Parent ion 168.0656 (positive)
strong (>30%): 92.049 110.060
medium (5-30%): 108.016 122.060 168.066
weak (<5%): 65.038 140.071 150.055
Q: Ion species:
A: [M+H]+
Q: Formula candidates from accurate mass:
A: C8H9NO3 (+0.5 ppm), C6H11F2NS (+1.8 ppm)
Q: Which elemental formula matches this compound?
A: C8H9NO3
Q: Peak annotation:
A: 122.060 C7H8NO+; 110.060 C6H8NO+; 92.049 C6H6N+
Q: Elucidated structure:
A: COc1cc(C)cnc1C(=O)O
Q: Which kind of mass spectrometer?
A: Orbitrap ID-X
Q: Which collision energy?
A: NCE 30%
